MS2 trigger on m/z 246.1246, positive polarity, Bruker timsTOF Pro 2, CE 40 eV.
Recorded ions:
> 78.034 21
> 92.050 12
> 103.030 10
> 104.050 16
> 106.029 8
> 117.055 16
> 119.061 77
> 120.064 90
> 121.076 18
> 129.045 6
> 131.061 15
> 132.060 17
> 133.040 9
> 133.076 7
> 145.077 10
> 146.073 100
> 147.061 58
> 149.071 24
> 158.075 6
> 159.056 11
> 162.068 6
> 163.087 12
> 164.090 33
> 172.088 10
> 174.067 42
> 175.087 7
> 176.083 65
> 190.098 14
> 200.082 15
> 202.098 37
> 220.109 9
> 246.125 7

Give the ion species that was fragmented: [M+H]+. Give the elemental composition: C13H15N3O2. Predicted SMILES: C#CCNC(=O)c1ccc(N2CCOCC2)nc1.
